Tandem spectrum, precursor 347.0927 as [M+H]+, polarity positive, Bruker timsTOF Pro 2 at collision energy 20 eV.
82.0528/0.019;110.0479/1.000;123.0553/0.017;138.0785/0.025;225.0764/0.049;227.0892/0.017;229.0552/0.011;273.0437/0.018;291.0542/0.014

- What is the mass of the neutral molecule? 346.0848
- Formulas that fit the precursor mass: C8H20Cl2N8OS (-1.0 ppm), C14H14N6O3S (+1.8 ppm), C18H16ClFN2O2 (-8.7 ppm); 107 CHNOPSFCl formulas within 10 ppm
- Anyone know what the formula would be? C14H14N6O3S
- Elemental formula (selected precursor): C14H15N6O3S+
- 2D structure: CCOc1ncccc1NS(=O)(=O)c1cccc(-n2cnnn2)c1
- What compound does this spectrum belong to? N-(2-ethoxypyridin-3-yl)-3-(1H-1,2,3,4-tetrazol-1-yl)benzene-1-sulfonamide
